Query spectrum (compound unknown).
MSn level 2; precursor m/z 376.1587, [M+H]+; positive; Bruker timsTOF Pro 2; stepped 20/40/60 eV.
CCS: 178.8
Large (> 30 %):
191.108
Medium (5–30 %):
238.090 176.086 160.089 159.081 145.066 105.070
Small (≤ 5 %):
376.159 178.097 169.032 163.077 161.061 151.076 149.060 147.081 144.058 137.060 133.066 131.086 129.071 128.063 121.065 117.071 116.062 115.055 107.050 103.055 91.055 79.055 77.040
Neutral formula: C20H25NO4S
What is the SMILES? COc1ccc(C2CCCN2S(=O)(=O)c2ccc(C)cc2C)cc1OC
